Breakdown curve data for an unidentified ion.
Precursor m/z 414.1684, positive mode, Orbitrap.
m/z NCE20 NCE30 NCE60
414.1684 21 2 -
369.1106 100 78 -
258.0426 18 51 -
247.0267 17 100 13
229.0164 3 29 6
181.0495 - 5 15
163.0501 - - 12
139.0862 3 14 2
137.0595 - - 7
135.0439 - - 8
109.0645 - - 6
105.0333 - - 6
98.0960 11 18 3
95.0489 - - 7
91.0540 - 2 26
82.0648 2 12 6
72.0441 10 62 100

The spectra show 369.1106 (C16H21N2O6S+) as the strongest signal at low energy, with 72.0441 (C3H6NO+) taking its place at high energy.
{"adduct": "[M+H]+", "fragments": "369.1106 C16H21N2O6S+, 258.0426 C10H12NO5S+, 229.0164 C9H9O5S+, 139.0862 C7H11N2O+, 98.0960 C6H12N+, 91.0540 C7H7+, 82.0648 C5H8N+, 72.0441 C3H6NO+", "formula": "C18H27N3O6S", "smiles": "N1(C(=O)N(C)C)CCC(CNS(=O)(=O)c2cc(C(=O)OC)ccc2OC)CC1"}
